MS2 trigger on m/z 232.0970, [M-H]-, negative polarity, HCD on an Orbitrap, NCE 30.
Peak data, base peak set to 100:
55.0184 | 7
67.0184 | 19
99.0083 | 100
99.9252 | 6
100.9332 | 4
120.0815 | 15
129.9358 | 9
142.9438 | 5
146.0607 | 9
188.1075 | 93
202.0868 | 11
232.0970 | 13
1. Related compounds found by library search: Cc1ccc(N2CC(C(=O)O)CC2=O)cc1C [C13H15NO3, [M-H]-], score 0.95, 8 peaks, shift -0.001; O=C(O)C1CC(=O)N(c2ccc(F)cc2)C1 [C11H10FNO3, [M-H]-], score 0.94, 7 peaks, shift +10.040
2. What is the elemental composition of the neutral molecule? C13H15NO3
3. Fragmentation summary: 188.1075 C12H14NO-; 99.0083 C4H3O3-; 67.0184 C4H3O-
4. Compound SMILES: OC(=O)C1CC(=O)N(c2cccc(C)c2C)C1
